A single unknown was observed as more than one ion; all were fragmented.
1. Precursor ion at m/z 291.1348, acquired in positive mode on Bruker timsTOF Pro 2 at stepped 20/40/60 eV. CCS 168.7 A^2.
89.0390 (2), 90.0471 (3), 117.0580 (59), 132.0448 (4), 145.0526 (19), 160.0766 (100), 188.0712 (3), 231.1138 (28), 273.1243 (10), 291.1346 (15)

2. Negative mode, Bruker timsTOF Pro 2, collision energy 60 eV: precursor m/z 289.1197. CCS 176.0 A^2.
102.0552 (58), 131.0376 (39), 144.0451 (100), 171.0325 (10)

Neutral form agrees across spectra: 290.1275 from 291.1348 as [M+H]+; 290.1270 from 289.1197 as [M-H]-.
Based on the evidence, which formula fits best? C15H18N2O4. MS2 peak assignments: from the [M-H]- precursor, 171.0325 C10H5NO2-, 144.0451 C9H6NO-, 131.0376 C8H5NO-, 102.0552 C4H8NO2-. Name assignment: 3-[2-(5-methoxy-1H-indol-1-yl)acetamido]butanoic acid. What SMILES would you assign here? C(C(=O)NC(C)CC(=O)O)n1ccc2cc(OC)ccc21.
